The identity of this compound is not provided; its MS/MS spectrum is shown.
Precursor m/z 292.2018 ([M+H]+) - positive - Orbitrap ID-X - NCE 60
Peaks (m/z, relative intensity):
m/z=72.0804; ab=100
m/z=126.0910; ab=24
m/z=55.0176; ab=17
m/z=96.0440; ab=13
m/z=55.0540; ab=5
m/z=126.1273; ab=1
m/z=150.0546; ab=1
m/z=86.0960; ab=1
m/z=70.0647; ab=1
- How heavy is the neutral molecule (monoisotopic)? 291.1947
- What's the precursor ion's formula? C16H26N3O2+
- Can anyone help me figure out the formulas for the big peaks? 126.0910 C7H12NO+, 96.0440 C5H6NO+, 72.0804 C4H10N+, 55.0540 C4H7+, 55.0176 C3H3O+
- Fragment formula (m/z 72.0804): C4H10N+
- Single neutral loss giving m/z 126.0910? C9H14N2O
- So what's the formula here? C16H25N3O2
- What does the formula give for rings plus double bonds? 6
- Anyone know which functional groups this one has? amide; tertiary amine; pyridine; pyrrolidine
- Annotated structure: CC(C)(CNC(=O)CCn1ccccc1=O)N1CCCC1
